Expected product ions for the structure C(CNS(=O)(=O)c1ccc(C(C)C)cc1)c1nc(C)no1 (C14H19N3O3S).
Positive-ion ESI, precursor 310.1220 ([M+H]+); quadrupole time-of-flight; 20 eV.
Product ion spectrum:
Intense [> 30 %]: m/z 310.1225 [C14H20N3O3S+]	183.0481 [C9H11O2S+]	119.0861 [C9H11+]
Moderate [5–30 %]: m/z 292.1123 [C14H18N3O2S+]	244.1448	185.0448	167.0527 [C9H11OS+]	147.0926	111.0558 [C5H7N2O+]	99.0558 [C4H7N2O+]	91.0547 [C7H7+]
Faint [≤ 5 %]: m/z 212.0746 [C10H14NO2S+]	200.0741 [C9H14NO2S+]	190.0285	126.0674 [C5H8N3O+]
CCS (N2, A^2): 173.9
